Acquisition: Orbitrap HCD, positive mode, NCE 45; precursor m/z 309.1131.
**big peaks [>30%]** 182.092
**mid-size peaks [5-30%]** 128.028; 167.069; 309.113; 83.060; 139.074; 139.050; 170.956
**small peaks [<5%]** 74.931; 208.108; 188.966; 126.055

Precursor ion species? [M+H]+. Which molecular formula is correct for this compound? C12H16N6O2S. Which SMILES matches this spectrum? COc1cc(OC)nc(N2CCN(c3cnsn3)CC2)n1.
